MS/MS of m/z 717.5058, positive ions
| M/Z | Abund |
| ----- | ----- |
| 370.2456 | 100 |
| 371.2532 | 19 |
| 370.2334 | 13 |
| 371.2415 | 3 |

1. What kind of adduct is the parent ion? [2M+Na]+
2. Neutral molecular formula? C20H33N3O2
3. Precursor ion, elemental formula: C40H66N6NaO4+
4. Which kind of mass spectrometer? Bruker timsTOF Pro 2
5. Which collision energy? 20 eV
6. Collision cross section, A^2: 277.9
